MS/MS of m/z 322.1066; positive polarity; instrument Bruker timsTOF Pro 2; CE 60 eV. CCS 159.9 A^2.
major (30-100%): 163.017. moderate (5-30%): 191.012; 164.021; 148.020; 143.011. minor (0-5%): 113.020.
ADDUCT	[M+H]+
FORMULA	C14H15F4NO3
GROUPS	amide, alcohol, benzene ring, morpholine, trifluoromethyl, aryl fluoride
SMILES	CC1COC(CO)CN1C(=O)c1ccc(F)cc1C(F)(F)F
